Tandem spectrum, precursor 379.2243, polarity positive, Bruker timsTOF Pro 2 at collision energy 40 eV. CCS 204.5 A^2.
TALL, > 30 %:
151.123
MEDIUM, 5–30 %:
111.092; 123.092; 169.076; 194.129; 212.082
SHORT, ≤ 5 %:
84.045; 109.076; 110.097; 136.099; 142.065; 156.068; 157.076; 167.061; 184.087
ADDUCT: [M+H]+
NEUTRAL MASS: 378.2168
CANDIDATE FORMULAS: C13H28ClFN10 (-0.2 ppm), C21H26N6O (+0.6 ppm), C17H34N2O5S (-4.8 ppm), C23H32F2S (-6.0 ppm), C20H33ClF2O2 (+8.7 ppm); 47 CHNOPSFCl formulas within 10 ppm
FORMULA: C21H26N6O
FRAGMENTS: 212.082 C12H10N3O+; 194.129 C10H16N3O+; 169.076 C11H9N2+; 151.123 C9H15N2+; 123.092 C7H11N2+; 111.092 C6H11N2+
SMILES: CCC(NC(=O)N1Cc2cnn(-c3ccccc3)c2C1)c1c(C)nn(C)c1C
